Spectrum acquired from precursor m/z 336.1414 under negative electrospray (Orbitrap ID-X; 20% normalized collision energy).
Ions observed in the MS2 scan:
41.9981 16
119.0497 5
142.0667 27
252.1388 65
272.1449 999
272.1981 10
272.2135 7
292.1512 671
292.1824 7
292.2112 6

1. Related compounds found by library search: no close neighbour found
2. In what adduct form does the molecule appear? [M-H]-
3. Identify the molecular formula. C18H21F2NO3
4. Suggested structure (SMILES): O=C(C1CCC(F)(F)CC1)N1CCC(C(=O)O)(c2ccccc2)C1
